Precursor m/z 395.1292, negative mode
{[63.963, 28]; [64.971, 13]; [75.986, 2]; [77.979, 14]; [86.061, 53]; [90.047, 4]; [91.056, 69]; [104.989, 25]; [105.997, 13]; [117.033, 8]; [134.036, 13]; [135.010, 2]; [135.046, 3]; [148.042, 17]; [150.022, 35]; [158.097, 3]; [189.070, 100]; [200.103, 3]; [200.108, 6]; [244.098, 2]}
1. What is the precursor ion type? [M-H]-
2. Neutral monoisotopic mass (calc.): 396.1355
3. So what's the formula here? C18H24N2O6S
4. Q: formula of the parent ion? C18H23N2O6S-
5. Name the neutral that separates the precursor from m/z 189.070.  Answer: C11H10O4
6. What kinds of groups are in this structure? carboxylic acid, amide, sulfonamide, benzene ring, piperidine, morpholine
7. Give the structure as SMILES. O=C(O)c1ccc(CC(=O)N2CCCC(S(=O)(=O)N3CCOCC3)C2)cc1
8. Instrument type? Bruker timsTOF Pro 2
9. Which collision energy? 60 eV
10. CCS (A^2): 185.9
